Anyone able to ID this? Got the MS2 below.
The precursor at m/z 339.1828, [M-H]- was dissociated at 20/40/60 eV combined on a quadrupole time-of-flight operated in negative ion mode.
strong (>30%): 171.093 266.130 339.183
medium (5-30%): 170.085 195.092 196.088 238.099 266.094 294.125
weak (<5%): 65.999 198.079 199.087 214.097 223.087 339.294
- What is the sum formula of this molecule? C19H24N4O2
- how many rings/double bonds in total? 10
- Which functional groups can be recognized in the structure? amide, benzene ring, pyrrolidine, imidazole
- Resolved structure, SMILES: Cc1cccc(-c2nc(C(=O)N3CCCC3C(=O)N(C)C)c(C)[nH]2)c1
